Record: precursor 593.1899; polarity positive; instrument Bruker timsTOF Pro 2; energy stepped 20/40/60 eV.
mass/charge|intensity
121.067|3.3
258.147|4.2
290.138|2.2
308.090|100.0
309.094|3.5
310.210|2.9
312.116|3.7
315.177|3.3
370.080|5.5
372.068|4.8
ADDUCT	[2M+Na]+
FORMULA	C16H15NO4
FRAGMENTS	308.090 C16H15NNaO4+; 121.067 C8H9O+
SMILES	O=C(O)c1ccc(C(=O)N2CCCC2c2ccco2)cc1
NAME	4-[2-(furan-2-yl)pyrrolidine-1-carbonyl]benzoic acid
